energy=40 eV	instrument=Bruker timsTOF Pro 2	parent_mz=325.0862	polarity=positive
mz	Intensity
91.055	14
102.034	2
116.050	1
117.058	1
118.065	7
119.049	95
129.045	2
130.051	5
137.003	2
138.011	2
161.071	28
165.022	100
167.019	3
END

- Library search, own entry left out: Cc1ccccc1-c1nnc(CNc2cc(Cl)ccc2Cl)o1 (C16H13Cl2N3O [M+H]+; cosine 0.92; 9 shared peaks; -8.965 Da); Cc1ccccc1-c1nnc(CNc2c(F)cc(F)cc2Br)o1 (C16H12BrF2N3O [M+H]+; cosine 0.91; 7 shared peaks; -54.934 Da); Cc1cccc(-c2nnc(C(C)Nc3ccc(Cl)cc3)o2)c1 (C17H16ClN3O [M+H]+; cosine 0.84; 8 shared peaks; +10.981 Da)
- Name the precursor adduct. [M+H]+
- Which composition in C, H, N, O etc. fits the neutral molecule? C17H13ClN4O
- formula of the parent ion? C17H14ClN4O+
- What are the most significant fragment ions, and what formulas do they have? 165.022 C8H6ClN2+, 161.071 C9H9N2O+, 130.051 C8H6N2+, 91.055 C7H7+
- What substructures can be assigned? aniline nitrogen, nitrile, benzene ring, aryl chloride
- What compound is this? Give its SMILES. Cc1ccccc1-c1nnc(CNc2ccc(Cl)c(C#N)c2)o1
